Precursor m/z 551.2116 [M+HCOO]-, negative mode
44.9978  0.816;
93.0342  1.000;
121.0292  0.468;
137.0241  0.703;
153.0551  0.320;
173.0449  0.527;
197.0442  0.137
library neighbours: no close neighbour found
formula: C26H34O10
fragments: 153.0551 C8H9O3-; 121.0292 C7H5O2-; 93.0342 C6H5O-; 44.9978 CHO2-
class: 2-arylbenzofuran flavonoids
np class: Shikimates and Phenylpropanoids; Lignans; Neolignans
name: Icariside E4
smiles: COc1cc(C2Oc3c(OC)cc(CCCO)cc3C2CO)ccc1OC1OC(C)C(O)C(O)C1O
reported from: Acer truncatum, Acer saccharum
instrument: Orbitrap ID-X
collision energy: NCE 60%
